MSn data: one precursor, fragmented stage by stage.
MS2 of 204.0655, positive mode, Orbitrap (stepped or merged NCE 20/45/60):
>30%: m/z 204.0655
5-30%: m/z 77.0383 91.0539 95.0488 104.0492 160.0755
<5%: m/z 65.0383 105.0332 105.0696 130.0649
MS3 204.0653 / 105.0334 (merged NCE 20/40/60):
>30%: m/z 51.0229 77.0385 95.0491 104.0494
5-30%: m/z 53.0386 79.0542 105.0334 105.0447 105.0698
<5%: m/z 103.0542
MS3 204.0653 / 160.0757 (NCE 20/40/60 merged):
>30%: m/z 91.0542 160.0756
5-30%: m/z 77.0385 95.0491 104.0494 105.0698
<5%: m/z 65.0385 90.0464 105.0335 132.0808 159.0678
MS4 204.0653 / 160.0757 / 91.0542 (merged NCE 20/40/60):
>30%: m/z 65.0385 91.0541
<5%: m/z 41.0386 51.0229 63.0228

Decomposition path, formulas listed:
C11H10NO3+, minus CO2 gives C10H10NO+
{"adduct": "[M+H]+", "formula": "C11H9NO3", "smiles": "c1(C(=O)O)oc(-c2ccccc2)nc1C"}
